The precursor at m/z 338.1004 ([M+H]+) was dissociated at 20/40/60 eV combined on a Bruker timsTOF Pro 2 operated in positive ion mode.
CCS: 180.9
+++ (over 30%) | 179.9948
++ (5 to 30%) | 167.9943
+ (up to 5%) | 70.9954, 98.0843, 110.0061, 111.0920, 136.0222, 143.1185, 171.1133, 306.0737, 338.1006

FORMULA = C15H19N3O2S2
RDBE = 8
SMILES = COCCN1CCN(Cc2cnc(-c3cccs3)s2)CC1=O
NAME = 1-(2-methoxyethyl)-4-{[2-(thiophen-2-yl)-1,3-thiazol-5-yl]methyl}piperazin-2-one
